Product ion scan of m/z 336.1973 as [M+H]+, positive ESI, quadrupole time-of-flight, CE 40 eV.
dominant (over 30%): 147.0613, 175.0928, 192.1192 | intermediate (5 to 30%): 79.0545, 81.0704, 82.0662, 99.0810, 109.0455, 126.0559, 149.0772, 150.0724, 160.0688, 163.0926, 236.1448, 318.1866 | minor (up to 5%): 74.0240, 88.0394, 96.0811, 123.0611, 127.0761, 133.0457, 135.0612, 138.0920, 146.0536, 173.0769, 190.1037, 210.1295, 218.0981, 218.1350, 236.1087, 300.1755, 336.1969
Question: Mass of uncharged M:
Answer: 335.1897
Question: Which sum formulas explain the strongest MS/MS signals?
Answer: 192.1192 C12H15FN+; 175.0928 C12H12F+; 147.0613 C10H8F+
Question: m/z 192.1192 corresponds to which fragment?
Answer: C12H15FN+
Question: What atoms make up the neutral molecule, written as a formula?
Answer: C19H26FNO3
Question: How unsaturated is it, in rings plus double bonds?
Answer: 7
Question: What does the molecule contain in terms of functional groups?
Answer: amide; alcohol; benzene ring; piperidine; aryl fluoride
Question: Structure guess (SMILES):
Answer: CC1OCCCC1C(=O)N1CCC(O)(Cc2cccc(F)c2)CC1
Question: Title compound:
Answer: 4-[(3-fluorophenyl)methyl]-1-(2-methyloxane-3-carbonyl)piperidin-4-ol
